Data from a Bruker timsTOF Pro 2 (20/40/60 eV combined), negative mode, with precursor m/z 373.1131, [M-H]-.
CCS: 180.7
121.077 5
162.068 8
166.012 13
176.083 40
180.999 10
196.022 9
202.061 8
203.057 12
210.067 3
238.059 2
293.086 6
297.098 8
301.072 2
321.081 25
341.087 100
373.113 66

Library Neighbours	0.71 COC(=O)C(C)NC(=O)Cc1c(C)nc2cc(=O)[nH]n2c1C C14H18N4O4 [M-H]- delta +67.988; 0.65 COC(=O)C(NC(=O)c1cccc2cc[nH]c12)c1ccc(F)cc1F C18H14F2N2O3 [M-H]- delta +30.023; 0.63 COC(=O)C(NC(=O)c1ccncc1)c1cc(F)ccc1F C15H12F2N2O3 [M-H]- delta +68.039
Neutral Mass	374.1202
Formula	C15H17F3N4O4
Fragments	341.087 C14H12F3N4O3-, 321.081 C14H11F2N4O3-, 297.098 C13H12F3N4O-, 203.057 C9H7N4O2-, 196.022 C6H5F3NO3-, 176.083 C9H10N3O-, 166.012 C5H3F3NO2-, 162.068 C8H8N3O-
Neutral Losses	CH4O (methanol) to 341.087
Rdbe	8
Smiles	COC(=O)C(CC(F)(F)F)NC(=O)Cc1c(C)nc2cc(=O)[nH]n2c1C
